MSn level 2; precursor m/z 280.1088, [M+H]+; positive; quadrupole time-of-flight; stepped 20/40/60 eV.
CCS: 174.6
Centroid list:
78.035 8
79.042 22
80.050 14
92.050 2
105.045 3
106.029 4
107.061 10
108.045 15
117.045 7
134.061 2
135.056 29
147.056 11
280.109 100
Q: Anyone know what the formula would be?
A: C16H13N3O2
Q: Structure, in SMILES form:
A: N1(C(=O)c2cccnc2)CC(Oc2ccc(C#N)cc2)C1
